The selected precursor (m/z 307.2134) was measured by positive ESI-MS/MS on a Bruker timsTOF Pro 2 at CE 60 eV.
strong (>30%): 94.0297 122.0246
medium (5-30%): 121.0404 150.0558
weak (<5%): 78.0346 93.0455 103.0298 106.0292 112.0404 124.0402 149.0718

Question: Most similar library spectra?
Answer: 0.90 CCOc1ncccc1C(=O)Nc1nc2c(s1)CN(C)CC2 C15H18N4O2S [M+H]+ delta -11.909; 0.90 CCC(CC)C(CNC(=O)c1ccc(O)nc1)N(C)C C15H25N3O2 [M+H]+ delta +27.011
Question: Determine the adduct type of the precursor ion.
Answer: [M+H]+
Question: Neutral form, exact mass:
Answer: 306.2056
Question: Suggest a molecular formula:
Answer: C16H26N4O2
Question: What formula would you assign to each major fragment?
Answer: 150.0558 C8H8NO2+; 122.0246 C6H4NO2+; 121.0404 C6H5N2O+; 94.0297 C5H4NO+; 93.0455 C5H5N2+
Question: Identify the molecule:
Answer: 2-ethoxy-N-[2-(4-methylpiperazin-1-yl)propyl]pyridine-3-carboxamide
Question: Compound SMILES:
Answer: CCOc1ncccc1C(=O)NCC(C)N1CCN(C)CC1
